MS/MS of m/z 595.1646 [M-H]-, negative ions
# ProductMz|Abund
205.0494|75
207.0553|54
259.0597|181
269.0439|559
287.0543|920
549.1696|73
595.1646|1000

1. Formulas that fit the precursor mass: C20H28F3N8O8P (-0.2 ppm), C16H34F2N2O19 (-0.9 ppm), C34H25N6O3P (-1.2 ppm), C27H32O15 (-3.8 ppm), C23H37ClN4O8S2 (-3.8 ppm); 429 CHNOPSFCl formulas within 5 ppm
2. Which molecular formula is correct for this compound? C27H32O15
3. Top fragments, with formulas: 287.0543 C15H11O6-, 269.0439 C15H9O5-, 259.0597 C14H11O5-, 205.0494 C11H9O4-
4. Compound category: Phenylpropanoids and polyketides > Flavonoids > Flavonoid glycosides
5. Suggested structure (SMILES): CC1OC(OCC2OC(Oc3cc(O)cc4c3C(=O)C(O)(Cc3ccc(O)cc3)O4)C(O)C(O)C2O)C(O)C(O)C1O
6. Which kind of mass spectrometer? Orbitrap ID-X
7. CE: 20% (normalized)
